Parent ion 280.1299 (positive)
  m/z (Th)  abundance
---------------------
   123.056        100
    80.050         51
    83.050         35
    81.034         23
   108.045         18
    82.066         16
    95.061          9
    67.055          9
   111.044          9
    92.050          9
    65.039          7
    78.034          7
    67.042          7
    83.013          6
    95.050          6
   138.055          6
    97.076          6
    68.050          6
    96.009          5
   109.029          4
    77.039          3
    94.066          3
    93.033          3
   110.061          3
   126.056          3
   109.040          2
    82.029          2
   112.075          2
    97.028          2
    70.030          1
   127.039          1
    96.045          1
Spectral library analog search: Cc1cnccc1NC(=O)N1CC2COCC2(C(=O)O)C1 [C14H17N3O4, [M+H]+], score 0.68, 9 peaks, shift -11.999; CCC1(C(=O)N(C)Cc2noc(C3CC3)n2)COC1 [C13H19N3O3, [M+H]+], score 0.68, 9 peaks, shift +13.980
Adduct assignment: [M+H]+
Assigned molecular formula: C13H17N3O4
Peak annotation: 123.056 C6H7N2O+; 83.050 C5H7O+; 80.050 C5H6N+
RDBE: 7
Annotation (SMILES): Cc1cnn(C)c1C(=O)N1CC2COCC2(C(=O)O)C1
MS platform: Bruker timsTOF Pro 2
Collision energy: 60 eV
Collision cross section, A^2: 162.5
